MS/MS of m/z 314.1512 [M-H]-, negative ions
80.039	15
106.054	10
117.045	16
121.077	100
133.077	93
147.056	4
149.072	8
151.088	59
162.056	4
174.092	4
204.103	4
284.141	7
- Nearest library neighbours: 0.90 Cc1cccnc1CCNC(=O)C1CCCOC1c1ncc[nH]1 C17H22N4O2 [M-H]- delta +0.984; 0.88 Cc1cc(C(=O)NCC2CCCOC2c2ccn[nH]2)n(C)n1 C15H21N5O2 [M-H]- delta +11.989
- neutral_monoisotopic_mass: 315.1583
- Formula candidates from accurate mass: C8H23FN7O3P (+0.2 ppm), C17H21N3O3 (+0.6 ppm), C11H23F2N3O5 (-6.7 ppm), C8H26N7O2PS (-6.8 ppm), C13H17N9O (+9.1 ppm); 34 CHNOPSFCl formulas within 10 ppm
- What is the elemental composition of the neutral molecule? C17H21N3O3
- Fragment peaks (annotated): 151.088 C8H11N2O-, 133.077 C8H9N2-, 121.077 C7H9N2-, 117.045 C7H5N2-, 80.039 C4H4N2-
- SMILES: O=C(NCc1cccc(CO)c1)C1CCCOC1c1ncc[nH]1
- Instrument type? Bruker timsTOF Pro 2
- CE: 40 eV
- CCS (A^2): 170.8
